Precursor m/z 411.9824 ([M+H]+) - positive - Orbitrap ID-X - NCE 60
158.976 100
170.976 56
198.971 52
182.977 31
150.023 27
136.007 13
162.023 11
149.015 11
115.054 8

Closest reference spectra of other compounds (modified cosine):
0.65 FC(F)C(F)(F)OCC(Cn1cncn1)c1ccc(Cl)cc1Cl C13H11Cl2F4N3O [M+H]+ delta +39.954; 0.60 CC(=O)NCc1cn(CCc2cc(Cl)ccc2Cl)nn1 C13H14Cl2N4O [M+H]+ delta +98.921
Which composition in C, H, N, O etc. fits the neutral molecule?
C19H13Cl4NO
Which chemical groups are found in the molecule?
ketone, secondary amine, benzene ring, aryl chloride
Identify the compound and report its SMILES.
c1cc(C=C2CNCC(=Cc3ccc(Cl)c(Cl)c3)C2=O)cc(Cl)c1Cl
